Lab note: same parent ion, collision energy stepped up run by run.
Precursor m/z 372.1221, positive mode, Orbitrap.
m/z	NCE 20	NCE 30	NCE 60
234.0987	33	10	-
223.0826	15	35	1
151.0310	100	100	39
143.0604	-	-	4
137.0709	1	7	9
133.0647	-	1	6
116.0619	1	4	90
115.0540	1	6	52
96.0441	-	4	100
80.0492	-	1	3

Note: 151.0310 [C9H8Cl+] is the top peak at low CE, replaced by 96.0441 [C5H6NO+] once the energy is high.
1. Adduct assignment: [M+H]+
2. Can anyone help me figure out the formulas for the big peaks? 234.0987 C10H12N5O2+, 151.0310 C9H8Cl+, 116.0619 C9H8+, 115.0540 C9H7+, 96.0441 C5H6NO+
3. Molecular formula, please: C18H18ClN5O2
4. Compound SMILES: Cc1cc(Cn2nnc(C(=O)N3CCC3c3ccc(Cl)cc3)c2C)on1
